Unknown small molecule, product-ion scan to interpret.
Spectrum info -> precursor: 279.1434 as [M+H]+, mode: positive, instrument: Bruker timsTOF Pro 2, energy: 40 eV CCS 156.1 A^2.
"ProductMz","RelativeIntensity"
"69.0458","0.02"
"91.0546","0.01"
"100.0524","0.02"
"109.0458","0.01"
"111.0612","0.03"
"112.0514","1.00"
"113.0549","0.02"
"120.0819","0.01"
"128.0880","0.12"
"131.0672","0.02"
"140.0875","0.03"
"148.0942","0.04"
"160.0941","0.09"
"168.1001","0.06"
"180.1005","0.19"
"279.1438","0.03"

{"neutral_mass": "278.1354", "precursor_ion": "C11H18F3N4O+", "fragments": "180.1005 C8H13F3N+; 168.1001 C7H13F3N+; 160.0941 C8H12F2N+; 128.0880 C7H11FN+; 112.0514 C4H6N3O+", "formula": "C11H17F3N4O", "rdbe": "4", "groups": "tertiary amine; pyrrolidine; trifluoromethyl", "smiles": "Cn1nc(CN2CCC(C(F)(F)F)C2(C)C)[nH]c1=O", "name": "3-{[2,2-dimethyl-3-(trifluoromethyl)pyrrolidin-1-yl]methyl}-1-methyl-4,5-dihydro-1H-1,2,4-triazol-5-one"}
